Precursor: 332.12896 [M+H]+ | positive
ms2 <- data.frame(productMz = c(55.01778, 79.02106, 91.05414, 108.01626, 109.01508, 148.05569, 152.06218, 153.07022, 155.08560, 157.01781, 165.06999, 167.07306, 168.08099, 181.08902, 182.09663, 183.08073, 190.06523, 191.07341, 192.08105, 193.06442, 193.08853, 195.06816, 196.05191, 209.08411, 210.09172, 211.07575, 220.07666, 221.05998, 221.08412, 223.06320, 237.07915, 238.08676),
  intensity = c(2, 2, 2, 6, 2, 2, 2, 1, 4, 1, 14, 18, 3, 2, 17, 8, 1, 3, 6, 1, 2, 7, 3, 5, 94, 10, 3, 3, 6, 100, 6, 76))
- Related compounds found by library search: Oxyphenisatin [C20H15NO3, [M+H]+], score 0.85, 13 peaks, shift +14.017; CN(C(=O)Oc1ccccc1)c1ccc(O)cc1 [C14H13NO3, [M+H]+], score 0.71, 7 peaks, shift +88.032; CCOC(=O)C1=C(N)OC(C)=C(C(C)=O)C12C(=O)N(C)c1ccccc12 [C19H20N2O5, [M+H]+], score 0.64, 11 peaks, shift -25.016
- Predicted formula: C21H17NO3
- Exercise: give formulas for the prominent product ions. 238.08676 C15H12NO2+, 223.06320 C14H9NO2+, 210.09172 C14H12NO+
- Proposed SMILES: Cc1cccc2c1NC(=O)C2(c1ccc(O)cc1)c1ccc(O)cc1
- Exam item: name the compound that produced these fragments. BHPI
- Instrument: Orbitrap ID-X
- Collision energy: 60% (normalized)
